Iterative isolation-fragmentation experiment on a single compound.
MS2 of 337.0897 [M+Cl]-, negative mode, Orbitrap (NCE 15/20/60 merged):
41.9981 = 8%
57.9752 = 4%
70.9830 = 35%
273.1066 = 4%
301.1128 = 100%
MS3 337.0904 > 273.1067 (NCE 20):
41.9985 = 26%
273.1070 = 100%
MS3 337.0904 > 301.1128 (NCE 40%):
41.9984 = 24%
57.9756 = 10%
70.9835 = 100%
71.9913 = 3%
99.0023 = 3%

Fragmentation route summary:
C15H18ClN4OS- -(ClH)-> C15H17N4OS-
FORMULA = C15H18N4OS
SMILES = c1cc(C)c(C2CCCN2C(=O)Nc2cnns2)cc1C
